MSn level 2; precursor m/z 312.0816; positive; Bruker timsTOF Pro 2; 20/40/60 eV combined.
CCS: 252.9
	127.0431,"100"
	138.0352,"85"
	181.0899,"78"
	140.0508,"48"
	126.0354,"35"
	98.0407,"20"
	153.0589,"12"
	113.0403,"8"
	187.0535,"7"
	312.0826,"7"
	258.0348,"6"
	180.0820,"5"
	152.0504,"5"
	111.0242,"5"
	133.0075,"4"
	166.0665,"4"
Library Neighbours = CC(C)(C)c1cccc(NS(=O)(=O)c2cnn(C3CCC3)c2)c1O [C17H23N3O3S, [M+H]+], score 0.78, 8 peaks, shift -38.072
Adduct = [M+H]+
Candidate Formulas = C13H14FN3O3S (+1.1 ppm), C15H18ClNO2S (-1.1 ppm), C9H17ClF3NO5 (-1.3 ppm), C9H10FN9OS (+9.7 ppm); 61 CHNOPSFCl formulas within 10 ppm
Formula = C13H14FN3O3S
Rdbe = 8
Groups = aniline nitrogen, sulfonamide, benzene ring, pyrazole, aryl fluoride
Smiles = O=S(=O)(Nc1cc(F)ccc1OCC1CC1)c1cn[nH]c1
